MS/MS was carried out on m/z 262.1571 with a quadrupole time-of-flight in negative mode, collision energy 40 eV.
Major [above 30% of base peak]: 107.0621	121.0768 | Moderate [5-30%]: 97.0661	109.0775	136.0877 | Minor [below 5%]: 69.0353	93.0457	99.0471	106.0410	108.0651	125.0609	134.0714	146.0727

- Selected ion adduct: [M-H]-
- Neutral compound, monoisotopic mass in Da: 263.1634
- What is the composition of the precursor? C14H20N3O2-
- Annotate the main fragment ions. 136.0877 C7H10N3-; 121.0768 C7H9N2-; 109.0775 C6H9N2-; 107.0621 C6H7N2-; 97.0661 C6H9O-
- What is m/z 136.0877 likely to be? C7H10N3-
- Neutral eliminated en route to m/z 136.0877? C7H10O2
- From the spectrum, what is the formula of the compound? C14H21N3O2
- How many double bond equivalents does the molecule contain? 6
- Structural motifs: amide, alcohol, pyrimidine
- Deduced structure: Cc1cc(CNC(=O)C(C)(O)C2CCC2)nc(C)n1
